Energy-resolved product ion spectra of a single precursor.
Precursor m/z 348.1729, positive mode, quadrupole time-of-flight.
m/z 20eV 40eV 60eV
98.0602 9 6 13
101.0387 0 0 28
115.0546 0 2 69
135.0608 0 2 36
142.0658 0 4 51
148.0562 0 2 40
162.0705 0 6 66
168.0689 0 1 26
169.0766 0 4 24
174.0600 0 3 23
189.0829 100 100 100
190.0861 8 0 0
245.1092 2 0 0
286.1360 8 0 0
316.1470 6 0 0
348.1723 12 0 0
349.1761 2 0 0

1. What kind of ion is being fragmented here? [M+H]+
2. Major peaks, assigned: 189.0829 C11H10FN2+, 174.0600 C10H7FN2+, 162.0705 C10H9FN+, 148.0562 C9H7FN+, 101.0387 C8H5+, 98.0602 C5H8NO+
3. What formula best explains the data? C18H22FN3O3
4. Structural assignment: COC1(C(=O)NC(C)c2ccc(-n3cccn3)c(F)c2)CCOCC1
